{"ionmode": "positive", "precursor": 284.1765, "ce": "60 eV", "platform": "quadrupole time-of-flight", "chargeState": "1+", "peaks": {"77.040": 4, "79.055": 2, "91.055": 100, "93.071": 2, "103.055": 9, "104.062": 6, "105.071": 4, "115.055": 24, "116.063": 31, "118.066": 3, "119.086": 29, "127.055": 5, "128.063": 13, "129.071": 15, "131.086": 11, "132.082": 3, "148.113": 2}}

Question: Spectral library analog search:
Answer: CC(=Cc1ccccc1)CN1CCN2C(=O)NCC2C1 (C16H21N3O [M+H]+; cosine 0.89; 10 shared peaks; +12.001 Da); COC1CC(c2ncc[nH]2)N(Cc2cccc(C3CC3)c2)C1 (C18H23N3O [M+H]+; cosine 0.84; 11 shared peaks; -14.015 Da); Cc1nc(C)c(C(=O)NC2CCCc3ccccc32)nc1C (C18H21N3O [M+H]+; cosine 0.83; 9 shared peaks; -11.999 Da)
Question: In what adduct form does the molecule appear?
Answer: [M+H]+
Question: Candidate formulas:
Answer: C17H21N3O (+2.7 ppm), C11H23F2N3O3 (-5.4 ppm), C12H27FNO3P (-7.2 ppm), C10H18FN9 (+8.1 ppm); 14 CHNOPSFCl formulas within 10 ppm
Question: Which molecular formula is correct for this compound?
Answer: C17H21N3O
Question: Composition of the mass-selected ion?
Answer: C17H22N3O+
Question: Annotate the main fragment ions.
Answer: 119.086 C9H11+; 116.063 C9H8+; 91.055 C7H7+
Question: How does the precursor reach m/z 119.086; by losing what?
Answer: C8H11N3O
Question: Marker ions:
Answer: 91.055 = benzyl/tropylium; 77.040 = phenyl
Question: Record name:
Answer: N-{[1-(cyanomethyl)cyclopropyl]methyl}-2,3,4,5-tetrahydro-1H-3-benzazepine-3-carboxamide
Question: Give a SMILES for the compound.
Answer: N#CCC1(CNC(=O)N2CCc3ccccc3CC2)CC1
